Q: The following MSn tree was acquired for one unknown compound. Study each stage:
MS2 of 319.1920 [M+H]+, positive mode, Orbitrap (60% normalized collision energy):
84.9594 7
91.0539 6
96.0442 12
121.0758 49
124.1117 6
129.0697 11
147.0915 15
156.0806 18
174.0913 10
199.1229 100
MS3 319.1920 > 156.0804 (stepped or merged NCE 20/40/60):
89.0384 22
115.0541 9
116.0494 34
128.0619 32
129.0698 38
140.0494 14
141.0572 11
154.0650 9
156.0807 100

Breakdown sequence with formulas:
C20H23N4+ -(C9H13N3)-> C11H10N+
Best-fit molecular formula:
C20H22N4
Please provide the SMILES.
Cc1ccc2cc(C)c(N3CCN(c4ccccn4)CC3)nc2c1
